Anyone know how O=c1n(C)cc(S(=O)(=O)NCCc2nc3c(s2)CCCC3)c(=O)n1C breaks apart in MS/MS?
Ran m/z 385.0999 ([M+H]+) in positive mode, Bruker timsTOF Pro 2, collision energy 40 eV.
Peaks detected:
{113.0429, 3},{138.0377, 5} [C7H8NS+],{152.0533, 12} [C8H10NS+],{153.0611, 13},{154.0688, 12} [C8H12NS+],{166.0689, 100} [C9H12NS+],{181.0799, 5} [C9H13N2S+],{203.0124, 37} [C6H7N2O4S+],{221.0231, 3},{232.0390, 4},{245.0420, 44} [C9H13N2O2S2+],{385.1003, 6} [C15H21N4O4S2+]
